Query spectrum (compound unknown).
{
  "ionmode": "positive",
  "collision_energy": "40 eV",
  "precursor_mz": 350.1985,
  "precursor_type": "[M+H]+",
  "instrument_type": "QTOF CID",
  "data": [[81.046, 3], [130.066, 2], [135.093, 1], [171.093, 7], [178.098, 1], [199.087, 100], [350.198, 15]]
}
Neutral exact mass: 349.1903
Ion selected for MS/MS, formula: C20H24N5O+
Main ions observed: 199.087 C12H11N2O+; 171.093 C11H11N2+; 81.046 C4H5N2+
What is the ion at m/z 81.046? C4H5N2+
Which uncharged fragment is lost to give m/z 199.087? C8H13N3
Which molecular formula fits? C20H23N5O
RDBE: 12
Notes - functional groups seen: amide, benzene ring, piperidine, pyrazole
Report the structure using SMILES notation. Cc1cc(C)n(-c2ccc(C(=O)N3CCCC(c4cn[nH]c4)C3)cc2)n1
